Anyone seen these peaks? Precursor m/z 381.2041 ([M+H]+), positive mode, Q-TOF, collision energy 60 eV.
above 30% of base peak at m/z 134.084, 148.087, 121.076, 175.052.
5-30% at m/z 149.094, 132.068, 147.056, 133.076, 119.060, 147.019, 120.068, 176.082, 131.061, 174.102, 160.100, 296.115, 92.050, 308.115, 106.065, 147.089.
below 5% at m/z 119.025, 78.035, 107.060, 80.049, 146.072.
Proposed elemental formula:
C20H24N6O2
SMILES:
CCc1noc2ncc(C(=O)NCc3ccnc(N4CCN(C)CC4)c3)cc12
